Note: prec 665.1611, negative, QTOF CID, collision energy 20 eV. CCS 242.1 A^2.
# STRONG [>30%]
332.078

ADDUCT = [2M-H]-
FORMULA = C14H17F2NO4S
